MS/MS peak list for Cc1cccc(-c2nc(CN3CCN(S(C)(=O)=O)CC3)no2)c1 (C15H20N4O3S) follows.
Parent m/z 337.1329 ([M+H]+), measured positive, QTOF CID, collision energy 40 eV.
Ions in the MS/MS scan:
83.061   0.033 <C4H7N2+>; 97.076   0.248 <C5H9N2+>; 98.084   0.079 <C5H10N2+>; 119.050   0.029; 177.070   1.000
